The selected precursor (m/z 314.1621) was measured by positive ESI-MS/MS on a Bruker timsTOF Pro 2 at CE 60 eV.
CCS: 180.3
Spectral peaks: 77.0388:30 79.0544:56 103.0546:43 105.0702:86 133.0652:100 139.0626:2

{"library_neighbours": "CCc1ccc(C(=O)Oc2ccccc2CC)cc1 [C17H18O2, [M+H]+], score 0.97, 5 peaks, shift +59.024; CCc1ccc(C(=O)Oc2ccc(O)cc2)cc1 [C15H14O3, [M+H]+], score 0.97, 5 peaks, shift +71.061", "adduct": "[M+H]+", "candidate_formulas": "C16H19N5O2 (+3.0 ppm), C11H19F4N5O (+7.2 ppm), C11H17F2N9 (-8.5 ppm), C13H20F5N3 (-9.3 ppm); 27 CHNOPSFCl formulas within 10 ppm", "formula": "C16H19N5O2", "smiles": "CCc1ccc(C(=O)N(C)Cc2nnc3n2CCNC3=O)cc1"}
